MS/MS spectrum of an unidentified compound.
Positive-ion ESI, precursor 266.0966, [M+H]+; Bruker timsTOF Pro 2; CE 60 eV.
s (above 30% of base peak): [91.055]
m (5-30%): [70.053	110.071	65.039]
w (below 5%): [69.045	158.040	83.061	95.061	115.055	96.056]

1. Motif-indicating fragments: 91.055 = benzyl/tropylium
2. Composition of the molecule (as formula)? C12H15N3O2S
3. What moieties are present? aniline nitrogen; sulfonamide; benzene ring; pyrazole
4. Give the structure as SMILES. Cc1n[nH]c(C)c1NS(=O)(=O)Cc1ccccc1
